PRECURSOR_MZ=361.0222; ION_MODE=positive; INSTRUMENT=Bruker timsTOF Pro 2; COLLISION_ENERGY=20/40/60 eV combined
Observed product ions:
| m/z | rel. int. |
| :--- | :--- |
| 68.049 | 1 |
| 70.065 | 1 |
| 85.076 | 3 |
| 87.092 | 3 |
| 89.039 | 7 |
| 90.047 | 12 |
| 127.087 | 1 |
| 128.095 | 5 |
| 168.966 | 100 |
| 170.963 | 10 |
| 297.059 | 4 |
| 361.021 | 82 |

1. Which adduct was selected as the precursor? [M+H]+
2. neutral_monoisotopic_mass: 360.0143
3. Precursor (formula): C13H18BrN2O3S+
4. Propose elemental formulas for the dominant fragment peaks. 168.966 C7H6Br+, 128.095 C6H12N2O+, 90.047 C7H6+, 89.039 C7H5+
5. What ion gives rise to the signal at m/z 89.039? C7H5+
6. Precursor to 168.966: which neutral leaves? C6H12N2O3S
7. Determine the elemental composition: C13H17BrN2O3S
8. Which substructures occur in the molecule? amide, primary amine, benzene ring, pyrrolidine, aryl bromide
9. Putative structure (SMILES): NC1CCN(C(=O)CS(=O)(=O)Cc2cccc(Br)c2)C1
